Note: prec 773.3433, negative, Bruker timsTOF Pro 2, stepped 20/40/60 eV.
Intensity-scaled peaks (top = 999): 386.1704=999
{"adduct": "[2M-H]-", "neutral_mass": "387.1758", "formula": "C21H23F2N3O2"}
